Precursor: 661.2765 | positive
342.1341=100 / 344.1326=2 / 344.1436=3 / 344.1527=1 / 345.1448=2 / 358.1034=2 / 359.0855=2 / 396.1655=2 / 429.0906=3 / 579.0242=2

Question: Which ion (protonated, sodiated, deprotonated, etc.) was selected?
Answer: [2M+Na]+
Question: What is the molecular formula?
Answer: C18H17N5O
Question: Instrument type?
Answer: Bruker timsTOF Pro 2
Question: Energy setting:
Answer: 20 eV
Question: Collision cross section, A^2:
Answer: 241.2
